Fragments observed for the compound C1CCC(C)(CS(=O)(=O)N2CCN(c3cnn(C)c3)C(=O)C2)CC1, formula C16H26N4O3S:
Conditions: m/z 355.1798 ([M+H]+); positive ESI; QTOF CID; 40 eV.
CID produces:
| m/z | rel. int. |
|---|---|
| 110.072 | 100 |
| 124.088 | 21 |
| 125.096 | 41 |
| 137.083 | 25 |
| 152.083 | 12 |
| 152.107 | 22 |
| 153.114 | 32 |
| 179.094 | 52 |
| 180.102 | 54 |
| 181.109 | 69 |
| 355.181 | 98 |
Ion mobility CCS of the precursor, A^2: 193.3
